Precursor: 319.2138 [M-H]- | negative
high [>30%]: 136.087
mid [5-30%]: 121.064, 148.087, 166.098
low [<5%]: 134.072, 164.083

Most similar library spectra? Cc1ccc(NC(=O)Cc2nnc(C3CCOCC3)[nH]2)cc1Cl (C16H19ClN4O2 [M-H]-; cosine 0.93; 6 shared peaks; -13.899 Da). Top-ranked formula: C17H28N4O2. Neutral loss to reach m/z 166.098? C9H15NO. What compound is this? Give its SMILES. O=C(Cc1nc(C2CCOCC2)n[nH]1)NCCCC1CCCC1. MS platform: Orbitrap ID-X. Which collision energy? 60% (normalized).
